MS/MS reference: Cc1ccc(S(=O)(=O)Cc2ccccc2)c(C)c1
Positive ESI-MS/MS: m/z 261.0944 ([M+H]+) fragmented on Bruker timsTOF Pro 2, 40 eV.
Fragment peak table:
tall (>30%): 91.0548. medium (5-30%): 167.0859 182.1073.
Collision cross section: 166.0
